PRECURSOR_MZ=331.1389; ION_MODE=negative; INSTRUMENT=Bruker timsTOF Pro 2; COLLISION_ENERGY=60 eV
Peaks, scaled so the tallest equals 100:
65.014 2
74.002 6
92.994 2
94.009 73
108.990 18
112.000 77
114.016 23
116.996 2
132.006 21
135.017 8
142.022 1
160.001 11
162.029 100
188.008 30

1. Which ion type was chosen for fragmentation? [M-H]-
2. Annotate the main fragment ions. 188.008 C6HF3N3O-, 162.029 C5H3F3N3-, 132.006 C5HF3N-, 114.016 C5H2F2N-, 112.000 C5F2N-
3. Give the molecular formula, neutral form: C14H19F3N4O2
4. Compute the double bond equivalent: 6
5. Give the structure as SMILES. CC(C)CC1COCCN1C(=O)Nc1ccc(C(F)(F)F)nn1
